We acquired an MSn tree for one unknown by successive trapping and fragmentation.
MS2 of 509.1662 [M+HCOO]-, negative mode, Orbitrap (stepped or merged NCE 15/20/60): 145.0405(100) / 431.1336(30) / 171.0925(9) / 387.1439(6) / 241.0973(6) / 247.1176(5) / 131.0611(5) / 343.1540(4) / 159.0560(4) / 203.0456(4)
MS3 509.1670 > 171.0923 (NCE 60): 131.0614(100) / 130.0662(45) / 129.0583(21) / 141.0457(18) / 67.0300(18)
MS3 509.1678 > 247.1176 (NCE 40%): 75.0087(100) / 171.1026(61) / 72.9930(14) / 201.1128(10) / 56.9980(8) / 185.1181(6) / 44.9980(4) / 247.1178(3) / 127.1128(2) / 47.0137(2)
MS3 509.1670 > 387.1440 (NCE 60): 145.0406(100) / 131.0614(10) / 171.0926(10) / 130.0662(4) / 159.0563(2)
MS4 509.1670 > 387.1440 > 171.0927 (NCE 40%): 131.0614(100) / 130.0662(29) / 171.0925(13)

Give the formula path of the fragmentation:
C25H25N4O8- -(C14H14N2O8)-> C11H11N2-
What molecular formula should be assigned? C24H24N4O6
What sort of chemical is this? Amino acids, peptides, and analogues
Identified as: Tryptoquivaline R
Inferred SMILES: COC(=O)C(CC1(O)c2ccccc2N2C(=O)C(C)(C)N(O)C21)n1cnc2ccccc2c1=O
